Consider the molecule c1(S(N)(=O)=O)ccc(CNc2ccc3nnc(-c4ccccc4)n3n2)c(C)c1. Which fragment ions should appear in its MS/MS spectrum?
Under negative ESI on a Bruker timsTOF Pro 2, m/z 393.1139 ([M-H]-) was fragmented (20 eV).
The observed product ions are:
[393.114 <999>(C19H17N6O2S-) 195.068 <763>(C11H7N4-) 210.079 <109>(C11H8N5-) 182.029 <80>(C8H8NO2S-) 197.039 <65>(C8H9N2O2S-) 312.125 <43>(C19H14N5-) 366.104 <42>(C18H16N5O2S-)]
CCS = 190.7
